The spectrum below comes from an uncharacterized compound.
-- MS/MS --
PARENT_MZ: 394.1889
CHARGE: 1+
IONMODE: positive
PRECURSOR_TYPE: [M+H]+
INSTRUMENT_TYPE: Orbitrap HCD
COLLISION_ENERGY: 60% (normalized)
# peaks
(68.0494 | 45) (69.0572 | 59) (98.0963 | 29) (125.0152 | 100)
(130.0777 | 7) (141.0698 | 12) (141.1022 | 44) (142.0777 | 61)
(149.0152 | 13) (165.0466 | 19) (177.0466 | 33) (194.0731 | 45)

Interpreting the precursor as [M+H]+ gives M = 394.1889 - 1.0073, i.e. 393.1816 Da.
formula_candidates=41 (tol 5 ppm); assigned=C20H28ClN3O3; error=-0.8 ppm; rdbe=8
Fragment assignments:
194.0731 C11H13ClN+, loss of C9H16N2O3
177.0466 C11H10Cl+, loss of C9H19N3O3
165.0466 C10H10Cl+, loss of C10H19N3O3
142.0777 C11H10+, loss of C9H19ClN3O3
141.1022 C7H13N2O+, loss of C13H16ClNO2
125.0152 C7H6Cl+, loss of C13H23N3O3; chlorobenzyl
98.0963 C6H12N+, loss of C14H17ClN2O3
69.0572 C4H7N+, loss of C16H22ClN2O3
68.0494 C4H6N+, loss of C16H23ClN2O3
Observed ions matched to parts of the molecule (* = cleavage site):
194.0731 *N1CCC(*)(Cc2cccc(Cl)c2)C1
125.0152 *Cc1cccc(Cl)c1
98.0963 *CC1CCN(*)CC1
The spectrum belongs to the C20H28ClN3O3 compound O=C(NCC1CCN(C(C)=O)CC1)N1CCC(O)(Cc2cccc(Cl)c2)C1.
